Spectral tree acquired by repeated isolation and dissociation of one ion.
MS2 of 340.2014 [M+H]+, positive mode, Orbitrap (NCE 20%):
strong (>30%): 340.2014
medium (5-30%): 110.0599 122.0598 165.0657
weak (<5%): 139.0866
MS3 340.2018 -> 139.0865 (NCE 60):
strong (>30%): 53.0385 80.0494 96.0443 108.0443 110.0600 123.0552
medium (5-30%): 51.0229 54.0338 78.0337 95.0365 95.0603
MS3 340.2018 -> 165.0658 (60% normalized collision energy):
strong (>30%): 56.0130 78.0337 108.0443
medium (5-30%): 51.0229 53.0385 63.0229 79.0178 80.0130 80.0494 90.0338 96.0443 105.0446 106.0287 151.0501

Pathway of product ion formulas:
C20H26N3O2+ -(C13H15NO)-> C7H11N2O+
C20H26N3O2+ -(C12H17N)-> C8H9N2O2+
Formula: C20H25N3O2
Smiles: COc1ccc(CNC(=O)NC2CCC(c3ccccc3)CC2)cn1
